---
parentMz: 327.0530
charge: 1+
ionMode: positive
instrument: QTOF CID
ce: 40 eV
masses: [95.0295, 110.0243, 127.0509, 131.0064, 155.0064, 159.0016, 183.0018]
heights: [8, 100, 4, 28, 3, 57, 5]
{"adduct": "[M+H]+", "formula": "C14H12ClFN2O4", "fragments": "183.0018 C9H5ClFO+; 131.0064 C6H5ClF+; 95.0295 C6H4F+", "rdbe": "9", "smiles": "Cc1ocnc1C(=O)NC(CC(=O)O)c1ccc(Cl)c(F)c1"}
